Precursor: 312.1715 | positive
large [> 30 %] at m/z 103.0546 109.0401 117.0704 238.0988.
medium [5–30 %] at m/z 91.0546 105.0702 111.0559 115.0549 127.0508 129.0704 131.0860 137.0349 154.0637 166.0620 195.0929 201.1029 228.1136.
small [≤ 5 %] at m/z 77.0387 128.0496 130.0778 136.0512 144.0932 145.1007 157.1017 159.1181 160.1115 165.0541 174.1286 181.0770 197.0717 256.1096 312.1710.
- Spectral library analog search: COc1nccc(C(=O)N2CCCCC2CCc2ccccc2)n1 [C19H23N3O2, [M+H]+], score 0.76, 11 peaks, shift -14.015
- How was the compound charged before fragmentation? [M+H]+
- MONOISOTOPIC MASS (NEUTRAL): 311.1634
- Formula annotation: C18H21N3O2
- 2D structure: COc1nccc(C(=O)N2CC(c3ccccc3)CC2(C)C)n1
- Instrument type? Bruker timsTOF Pro 2
- Which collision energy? 40 eV
- CCS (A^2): 179.8
